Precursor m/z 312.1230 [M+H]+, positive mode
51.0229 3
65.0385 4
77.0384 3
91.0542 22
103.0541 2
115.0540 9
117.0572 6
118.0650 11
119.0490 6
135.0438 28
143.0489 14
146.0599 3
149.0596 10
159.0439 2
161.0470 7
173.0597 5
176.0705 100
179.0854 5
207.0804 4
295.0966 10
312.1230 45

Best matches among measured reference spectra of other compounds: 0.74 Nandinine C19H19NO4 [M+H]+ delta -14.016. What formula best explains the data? C18H17NO4. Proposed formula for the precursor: C18H18NO4+. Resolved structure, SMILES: c1cc2c(cc1CC1NCCc3cc4c(cc31)OCO4)OCO2. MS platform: Orbitrap ID-X, MSn scans merged into one pseudo-MS2. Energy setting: merged NCE 15/20/30/40/60.
